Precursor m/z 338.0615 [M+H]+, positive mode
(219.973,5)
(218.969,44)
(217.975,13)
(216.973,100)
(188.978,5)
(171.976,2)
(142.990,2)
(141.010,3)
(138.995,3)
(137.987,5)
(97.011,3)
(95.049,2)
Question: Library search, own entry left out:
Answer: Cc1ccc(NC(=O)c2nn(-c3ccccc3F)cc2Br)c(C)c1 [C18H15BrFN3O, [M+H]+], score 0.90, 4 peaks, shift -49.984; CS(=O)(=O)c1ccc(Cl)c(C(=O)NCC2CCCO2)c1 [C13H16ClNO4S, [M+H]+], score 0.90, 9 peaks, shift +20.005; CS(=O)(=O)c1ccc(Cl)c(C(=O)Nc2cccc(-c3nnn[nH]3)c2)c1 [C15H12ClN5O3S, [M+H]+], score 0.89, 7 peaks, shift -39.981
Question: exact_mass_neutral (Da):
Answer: 337.0539
Question: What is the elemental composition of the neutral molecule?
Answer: C16H16ClNO3S
Question: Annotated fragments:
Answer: 216.973 C8H6ClO3S+, 188.978 C7H6ClO2S+, 141.010 C7H6ClO+, 137.987 C7H3ClO+
Question: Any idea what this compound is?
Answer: 4-chloro-N-(3-ethylphenyl)-3-methanesulfonylbenzamide
Question: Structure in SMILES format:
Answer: CCc1cccc(NC(=O)c2ccc(Cl)c(S(C)(=O)=O)c2)c1
Question: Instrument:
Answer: Bruker timsTOF Pro 2
Question: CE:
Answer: 40 eV
Question: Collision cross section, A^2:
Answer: 183.5
